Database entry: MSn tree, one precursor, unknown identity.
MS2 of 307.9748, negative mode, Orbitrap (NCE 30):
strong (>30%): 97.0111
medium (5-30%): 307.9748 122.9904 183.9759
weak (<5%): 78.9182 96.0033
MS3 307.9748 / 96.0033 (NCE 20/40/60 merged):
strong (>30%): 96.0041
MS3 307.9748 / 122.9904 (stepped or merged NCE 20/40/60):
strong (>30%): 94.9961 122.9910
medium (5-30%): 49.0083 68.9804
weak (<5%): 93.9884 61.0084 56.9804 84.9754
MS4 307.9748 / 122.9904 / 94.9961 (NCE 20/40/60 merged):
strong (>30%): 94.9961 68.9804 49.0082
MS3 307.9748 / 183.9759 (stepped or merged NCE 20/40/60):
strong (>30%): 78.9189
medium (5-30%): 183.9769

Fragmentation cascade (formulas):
C13H11BrNOS-, minus C8H7BrNO gives C5H4S-
C13H11BrNOS-, minus C7H8BrN gives C6H3OS-, minus CO gives C5H3S-
C13H11BrNOS-, minus C6H4OS gives C7H7BrN-
adduct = [M-H]-
formula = C13H12BrNOS
smiles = Cc1cc(NC(=O)Cc2cccs2)ccc1Br
